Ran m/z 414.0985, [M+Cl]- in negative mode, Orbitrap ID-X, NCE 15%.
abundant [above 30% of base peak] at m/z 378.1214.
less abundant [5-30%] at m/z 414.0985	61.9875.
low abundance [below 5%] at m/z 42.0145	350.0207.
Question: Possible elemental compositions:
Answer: C16H26FNO4S2 (+1.0 ppm), C18H22ClN3O4 (-2.1 ppm), C17H19F2N5OS (+3.3 ppm), C9H15F6N9O (-3.4 ppm), C12H25F3N3O3PS (-4.0 ppm); 54 CHNOPSFCl formulas within 5 ppm
Question: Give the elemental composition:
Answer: C18H22ClN3O4
Question: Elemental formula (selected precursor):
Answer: C18H22Cl2N3O4-
Question: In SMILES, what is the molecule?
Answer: COc1cc(CNC(=O)c2n[nH]c3c2CC(C)OC3C)cc(Cl)c1OC
